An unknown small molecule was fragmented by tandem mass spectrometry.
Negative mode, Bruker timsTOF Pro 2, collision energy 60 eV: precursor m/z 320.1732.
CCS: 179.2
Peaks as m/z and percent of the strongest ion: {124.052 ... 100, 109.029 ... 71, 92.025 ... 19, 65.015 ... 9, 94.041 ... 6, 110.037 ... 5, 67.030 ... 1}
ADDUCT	[M-H]-
FORMULA	C15H23N5O3
GROUPS	amide, methoxy, urea, pyrimidine
NAME	1-({[(2-methoxypyrimidin-4-yl)carbamoyl]amino}methyl)-N,N-dimethylcyclopentane-1-carboxamide
SMILES	COc1nccc(NC(=O)NCC2(C(=O)N(C)C)CCCC2)n1
